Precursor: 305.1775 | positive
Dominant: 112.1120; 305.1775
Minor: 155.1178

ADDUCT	[M+H]+
FORMULA	C16H21FN4O
FRAGMENTS	112.1120 C7H14N+
GROUPS	tertiary amine, benzene ring, pyrrolidine, aryl fluoride
SMILES	CCN1CCCC1CNc1nnc(Cc2ccccc2F)o1
INSTRUMENT	Orbitrap ID-X
COLLISION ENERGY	NCE 20%
